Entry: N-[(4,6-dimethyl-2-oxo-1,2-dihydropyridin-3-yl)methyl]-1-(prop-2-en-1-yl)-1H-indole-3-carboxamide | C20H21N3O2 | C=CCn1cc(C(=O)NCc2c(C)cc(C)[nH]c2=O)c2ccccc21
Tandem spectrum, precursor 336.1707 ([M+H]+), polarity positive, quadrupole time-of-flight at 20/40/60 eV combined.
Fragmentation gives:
93.0576 <59>[C6H7N+] 108.0811 <114>[C7H10N+] 129.0703 <71> 136.0762 <999>[C8H10NO+] 156.0813 <131>[C11H10N+] 184.0763 <942>[C12H10NO+].
